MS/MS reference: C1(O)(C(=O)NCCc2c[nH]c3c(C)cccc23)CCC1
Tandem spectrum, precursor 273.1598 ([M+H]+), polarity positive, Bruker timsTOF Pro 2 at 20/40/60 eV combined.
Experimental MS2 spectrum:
strong: 158.097 [C11H12N+], 143.074 [C10H9N+]. medium: 238.123 [C16H16NO+], 115.055 [C9H7+]. weak: 273.162 [C16H21N2O2+], 226.124 [C15H16NO+], 181.089, 157.089 [C11H11N+], 156.082 [C11H10N+], 142.066 [C10H8N+], 131.086, 130.067 [C9H8N+], 117.059 [C8H7N+], 116.063, 91.055.
CCS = 160.9
